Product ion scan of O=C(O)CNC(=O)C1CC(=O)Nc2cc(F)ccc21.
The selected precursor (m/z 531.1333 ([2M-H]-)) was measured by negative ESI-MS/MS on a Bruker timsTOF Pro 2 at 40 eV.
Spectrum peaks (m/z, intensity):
STRONG (above 30% of base peak): 164.052 [C9H7FNO-]; 190.031 [C10H5FNO2-]; 221.074 [C11H10FN2O2-]; 247.053 [C12H8FN2O3-]; 265.064 [C12H10FN2O4-]
MEDIUM (5-30%): 162.036 [C9H5FNO-]; 203.062 [C11H8FN2O-]
WEAK (below 5%): 74.024 [C2H4NO2-]; 146.041 [C9H5FN-]
